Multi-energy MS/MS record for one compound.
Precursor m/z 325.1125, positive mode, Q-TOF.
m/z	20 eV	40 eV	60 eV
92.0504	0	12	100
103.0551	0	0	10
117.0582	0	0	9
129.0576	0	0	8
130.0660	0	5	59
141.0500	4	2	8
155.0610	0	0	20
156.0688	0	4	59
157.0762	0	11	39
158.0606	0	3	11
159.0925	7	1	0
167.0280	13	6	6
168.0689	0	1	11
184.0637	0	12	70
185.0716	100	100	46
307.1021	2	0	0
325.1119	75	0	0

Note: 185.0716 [C11H9N2O+] is the top peak at low CE, replaced by 92.0504 [C6H6N+] once the energy is high.
1. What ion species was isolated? [M+H]+
2. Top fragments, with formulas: 185.0716 C11H9N2O+, 184.0637 C11H8N2O+, 168.0689 C11H8N2+, 167.0280 C7H7N2OS+, 157.0762 C10H9N2+, 156.0688 C10H8N2+, 155.0610 C10H7N2+, 92.0504 C6H6N+
3. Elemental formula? C17H16N4OS
4. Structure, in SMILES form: O=C(Nc1nc2c(s1)CCC2)c1cccn1Cc1ccncc1
